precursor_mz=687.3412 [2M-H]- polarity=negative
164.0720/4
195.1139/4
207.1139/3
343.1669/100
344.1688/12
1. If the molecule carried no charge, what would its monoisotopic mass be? 344.1736
2. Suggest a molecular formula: C19H24N2O4
3. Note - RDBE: 9
4. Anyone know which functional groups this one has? carboxylic acid; amide; benzene ring; piperidine
5. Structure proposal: O=C(NC(Cc1ccccc1)C(=O)O)C1CCN(C(=O)C2CC2)CC1
6. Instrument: Bruker timsTOF Pro 2
7. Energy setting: stepped 20/40/60 eV
8. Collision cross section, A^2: 262.6
